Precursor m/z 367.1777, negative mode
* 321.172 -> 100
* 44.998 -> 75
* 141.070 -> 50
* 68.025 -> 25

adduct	[M+HCOO]-
neutral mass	322.1794
formula	C19H22N4O
fragments	321.172 C19H21N4O-, 141.070 C11H9-, 68.025 C2H2N3-
smiles	CC(C)C(Cn1ccnn1)NC(=O)Cc1cccc2ccccc12
instrument	Orbitrap ID-X
collision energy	merged NCE 15/20/60
